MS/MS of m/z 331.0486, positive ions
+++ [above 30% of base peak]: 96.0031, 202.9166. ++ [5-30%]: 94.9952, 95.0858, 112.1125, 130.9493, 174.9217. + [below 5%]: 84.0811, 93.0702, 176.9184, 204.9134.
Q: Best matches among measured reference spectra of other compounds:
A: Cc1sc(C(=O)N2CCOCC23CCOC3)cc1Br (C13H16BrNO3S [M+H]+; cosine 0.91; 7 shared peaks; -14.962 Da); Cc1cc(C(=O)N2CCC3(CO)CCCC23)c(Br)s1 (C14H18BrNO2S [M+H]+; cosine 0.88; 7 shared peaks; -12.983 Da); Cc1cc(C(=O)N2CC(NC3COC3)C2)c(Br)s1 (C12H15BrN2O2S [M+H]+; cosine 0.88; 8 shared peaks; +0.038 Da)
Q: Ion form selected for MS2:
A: [M+H]+
Q: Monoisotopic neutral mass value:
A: 330.0401
Q: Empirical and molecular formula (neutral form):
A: C13H19BrN2OS
Q: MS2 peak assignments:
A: 202.9166 C6H4BrOS+, 174.9217 C5H4BrS+, 96.0031 C5H4S+
Q: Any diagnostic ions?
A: 84.0811 = tetrahydropyridinium (piperidine type)
Q: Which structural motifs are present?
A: amide, primary amine, piperidine, thiophene, aryl bromide
Q: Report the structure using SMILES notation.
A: N1(C(=O)c2cc(C)sc2Br)CCCCC1C(C)N
Q: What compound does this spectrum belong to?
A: 1-[1-(2-bromo-5-methylthiophene-3-carbonyl)piperidin-2-yl]ethan-1-amine
Q: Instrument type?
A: Bruker timsTOF Pro 2
Q: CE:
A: 60 eV
Q: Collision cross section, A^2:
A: 168.0
